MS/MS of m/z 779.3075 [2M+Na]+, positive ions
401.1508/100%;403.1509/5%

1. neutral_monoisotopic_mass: 378.1613
2. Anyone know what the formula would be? C19H26N2O4S
3. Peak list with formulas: 401.1508 C19H26N2NaO4S+
4. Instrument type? Bruker timsTOF Pro 2
5. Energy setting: 40 eV
6. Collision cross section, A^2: 274.1
